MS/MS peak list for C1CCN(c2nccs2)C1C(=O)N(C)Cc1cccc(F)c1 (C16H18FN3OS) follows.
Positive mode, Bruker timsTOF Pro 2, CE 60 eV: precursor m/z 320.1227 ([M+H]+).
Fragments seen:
86.007	9
98.007	4
111.002	29
113.026	4
124.022	7
125.018	6
126.038	12
136.022	7
137.019	3
138.025	15
151.033	3	C7H7N2S+
153.049	100	C7H9N2S+
Ion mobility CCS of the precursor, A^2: 167.9
